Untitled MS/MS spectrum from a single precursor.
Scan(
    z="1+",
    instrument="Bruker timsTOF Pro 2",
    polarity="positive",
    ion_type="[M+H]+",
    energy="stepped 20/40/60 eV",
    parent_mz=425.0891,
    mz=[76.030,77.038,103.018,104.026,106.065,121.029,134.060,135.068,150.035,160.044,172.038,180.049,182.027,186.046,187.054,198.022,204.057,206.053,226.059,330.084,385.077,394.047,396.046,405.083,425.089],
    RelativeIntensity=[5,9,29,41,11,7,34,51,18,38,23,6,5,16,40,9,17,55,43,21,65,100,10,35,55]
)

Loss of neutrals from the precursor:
CH5N (methylamine) to 394.047
Suggest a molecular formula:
C18H15F3N4O3S
Can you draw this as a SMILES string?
CNC(=O)c1ccc(S(=O)(=O)Nc2cnn(-c3ccccc3)c2C(F)(F)F)cc1
